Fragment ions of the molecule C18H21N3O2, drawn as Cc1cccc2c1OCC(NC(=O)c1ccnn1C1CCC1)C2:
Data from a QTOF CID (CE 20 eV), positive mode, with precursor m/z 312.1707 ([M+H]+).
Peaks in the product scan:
```text
    Mz = 95.0245 i = 5
    Mz = 112.0512 i = 5
    Mz = 147.0809 i = 21
    Mz = 149.0714 i = 3
    Mz = 159.0809 i = 9
    Mz = 201.1278 i = 15
    Mz = 258.1243 i = 100
    Mz = 270.1242 i = 4
    Mz = 312.1713 i = 52
```
